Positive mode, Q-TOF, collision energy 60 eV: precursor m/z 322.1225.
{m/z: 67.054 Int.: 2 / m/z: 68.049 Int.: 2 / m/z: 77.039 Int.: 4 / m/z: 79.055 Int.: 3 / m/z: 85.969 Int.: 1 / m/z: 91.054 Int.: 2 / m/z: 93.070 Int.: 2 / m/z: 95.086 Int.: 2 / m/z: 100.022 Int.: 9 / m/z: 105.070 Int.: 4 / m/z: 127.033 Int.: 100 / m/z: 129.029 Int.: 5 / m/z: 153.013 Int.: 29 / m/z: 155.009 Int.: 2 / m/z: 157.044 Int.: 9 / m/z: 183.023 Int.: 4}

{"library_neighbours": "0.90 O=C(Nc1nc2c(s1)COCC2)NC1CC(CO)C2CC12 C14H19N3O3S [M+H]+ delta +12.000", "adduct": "[M+H]+", "formula": "C15H19N3O3S", "fragments": "157.044 C6H9N2OS+, 153.013 C6H5N2OS+, 127.033 C5H7N2S+", "rdbe": "8", "smiles": "O=C(NCC1CC2OC1C1CC21)Nc1nc2c(s1)COCC2"}
